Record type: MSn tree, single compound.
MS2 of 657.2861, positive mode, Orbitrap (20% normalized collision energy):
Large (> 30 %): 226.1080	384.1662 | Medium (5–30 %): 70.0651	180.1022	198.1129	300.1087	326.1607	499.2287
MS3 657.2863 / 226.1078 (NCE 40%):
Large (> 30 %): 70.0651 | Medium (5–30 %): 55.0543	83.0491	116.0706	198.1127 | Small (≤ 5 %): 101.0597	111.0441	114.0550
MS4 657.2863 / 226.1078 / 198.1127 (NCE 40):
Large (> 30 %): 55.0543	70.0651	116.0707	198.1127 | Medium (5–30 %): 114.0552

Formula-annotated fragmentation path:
C30H45N2O14+, minus C19H29NO10 gives C11H16NO4+, minus CO gives C10H16NO3+
Identify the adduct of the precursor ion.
[M+H]+
Which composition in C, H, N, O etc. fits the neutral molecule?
C30H44N2O14
SMILES:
O=C(OCOC(=O)C1CCCN1C(=O)CCCCC(=O)N1CCCC1C(=O)OCOC(=O)OC1CCOCC1)OC1CCOCC1
Common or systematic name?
amyloid P-IN-1
